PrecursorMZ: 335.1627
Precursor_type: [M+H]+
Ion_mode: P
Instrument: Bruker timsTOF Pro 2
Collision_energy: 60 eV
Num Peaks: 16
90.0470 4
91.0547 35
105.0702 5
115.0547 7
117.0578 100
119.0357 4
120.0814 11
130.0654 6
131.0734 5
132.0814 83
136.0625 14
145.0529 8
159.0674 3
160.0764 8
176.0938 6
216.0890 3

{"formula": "C18H18N6O", "fragments": "160.0764 C10H10NO+; 145.0529 C7H5N4+; 136.0625 C5H6N5+; 132.0814 C9H10N+; 120.0814 C8H10N+; 117.0578 C8H7N+; 115.0547 C9H7+; 91.0547 C7H7+", "smiles": "C1(Nc2ncnc3c2ncn3C2CC2)Cc2ccccc2N(C)C1=O"}
